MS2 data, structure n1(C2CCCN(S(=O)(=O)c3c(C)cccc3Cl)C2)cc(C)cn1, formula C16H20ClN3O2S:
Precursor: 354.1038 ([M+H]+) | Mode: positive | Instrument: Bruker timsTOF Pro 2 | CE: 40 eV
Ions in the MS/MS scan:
strong (>30%): 125.016
medium (5-30%): 188.977 153.022 218.004
weak (<5%): 82.066 141.011 272.051 83.073 89.039
Ion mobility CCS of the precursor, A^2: 174.6
